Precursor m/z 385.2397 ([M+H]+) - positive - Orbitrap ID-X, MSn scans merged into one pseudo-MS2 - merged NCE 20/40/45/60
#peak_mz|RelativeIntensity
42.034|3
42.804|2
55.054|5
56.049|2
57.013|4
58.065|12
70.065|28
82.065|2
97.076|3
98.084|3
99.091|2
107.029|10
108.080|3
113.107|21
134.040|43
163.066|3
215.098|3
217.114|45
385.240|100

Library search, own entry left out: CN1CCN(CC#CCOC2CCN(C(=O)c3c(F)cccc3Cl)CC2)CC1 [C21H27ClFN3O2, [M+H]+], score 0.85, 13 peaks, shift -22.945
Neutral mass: 384.2325
Formulas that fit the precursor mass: C22H29FN4O (-0.3 ppm), C22H37FS2 (+0.9 ppm), C21H36O4S (-2.6 ppm), C19H30F2N4O2 (-3.3 ppm), C18H38Cl2N2O2 (+3.6 ppm); 23 CHNOPSFCl formulas within 5 ppm
From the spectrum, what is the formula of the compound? C22H29FN4O
Predicted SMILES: CN1CCN(CC#CCOC2CCN(Cc3ccc(C#N)cc3F)CC2)CC1
